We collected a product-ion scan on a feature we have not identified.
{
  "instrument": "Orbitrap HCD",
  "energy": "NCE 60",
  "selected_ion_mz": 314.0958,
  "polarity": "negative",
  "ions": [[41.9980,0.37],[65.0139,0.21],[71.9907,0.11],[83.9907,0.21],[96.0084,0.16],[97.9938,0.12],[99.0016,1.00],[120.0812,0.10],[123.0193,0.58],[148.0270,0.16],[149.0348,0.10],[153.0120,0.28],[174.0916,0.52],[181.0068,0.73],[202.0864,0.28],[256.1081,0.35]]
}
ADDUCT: [M-H]-
FORMULA: C16H17N3O2S
SMILES: Cc1cc(C)cc(N2CC(C(=O)Nc3nccs3)CC2=O)c1
